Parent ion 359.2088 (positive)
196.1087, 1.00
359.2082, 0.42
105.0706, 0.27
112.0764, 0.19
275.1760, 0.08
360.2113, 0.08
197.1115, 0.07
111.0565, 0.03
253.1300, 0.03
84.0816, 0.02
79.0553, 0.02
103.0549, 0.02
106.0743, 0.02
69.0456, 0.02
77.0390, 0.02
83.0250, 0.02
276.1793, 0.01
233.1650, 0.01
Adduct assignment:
[M+H]+
Which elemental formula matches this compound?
C19H26N4O3
Structure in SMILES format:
Cc1noc(C2CN(CC(=O)N(C)Cc3ccccc3C)CC(C)O2)n1
Instrument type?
Bruker timsTOF Pro 2
Energy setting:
20/40/60 eV combined
CCS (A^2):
193.2
